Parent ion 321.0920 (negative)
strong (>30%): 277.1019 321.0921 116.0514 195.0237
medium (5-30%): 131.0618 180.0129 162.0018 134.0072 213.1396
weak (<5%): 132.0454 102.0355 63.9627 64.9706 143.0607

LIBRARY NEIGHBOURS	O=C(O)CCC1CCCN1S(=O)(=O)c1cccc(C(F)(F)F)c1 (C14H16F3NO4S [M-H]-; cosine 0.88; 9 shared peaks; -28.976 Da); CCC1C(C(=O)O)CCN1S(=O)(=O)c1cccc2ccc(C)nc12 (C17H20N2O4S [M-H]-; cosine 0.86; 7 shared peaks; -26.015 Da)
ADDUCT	[M-H]-
FORMULA	C15H18N2O4S
RDBE	8
SMILES	Cc1ccc(C#N)cc1S(=O)(=O)N1CCCC1CCC(=O)O
INSTRUMENT	Bruker timsTOF Pro 2
COLLISION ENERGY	stepped 20/40/60 eV
CCS	174.4
